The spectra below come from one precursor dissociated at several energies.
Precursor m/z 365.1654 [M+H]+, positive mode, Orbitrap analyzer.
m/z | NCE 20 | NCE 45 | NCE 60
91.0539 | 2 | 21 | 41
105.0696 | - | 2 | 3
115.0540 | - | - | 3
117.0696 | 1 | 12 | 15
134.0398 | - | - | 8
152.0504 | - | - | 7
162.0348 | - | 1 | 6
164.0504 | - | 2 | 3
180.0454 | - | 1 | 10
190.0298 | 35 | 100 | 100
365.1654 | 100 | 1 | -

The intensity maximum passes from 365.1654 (C22H22FN2O2+) at low energy to 190.0298 (C10H5FNO2+) at high energy.
FORMULA: C22H21FN2O2
SMILES: c1ccccc1CC1CCN(C(=O)c2cc(F)c3[nH]c(=O)ccc3c2)C1C
